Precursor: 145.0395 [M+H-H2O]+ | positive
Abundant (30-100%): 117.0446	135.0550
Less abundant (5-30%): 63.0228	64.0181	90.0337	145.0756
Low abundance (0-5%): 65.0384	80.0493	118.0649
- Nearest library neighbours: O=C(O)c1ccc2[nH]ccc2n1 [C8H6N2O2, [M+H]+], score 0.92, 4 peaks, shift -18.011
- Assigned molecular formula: C8H6N2O2
- Which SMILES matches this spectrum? c12nc(C(=O)O)ccc1cc[nH]2
- What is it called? 1H-pyrrolo[2,3-b]pyridine-6-carboxylic acid
- Which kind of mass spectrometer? Orbitrap ID-X, MSn scans merged into one pseudo-MS2
- CE: NCE 20/30/40/60 merged
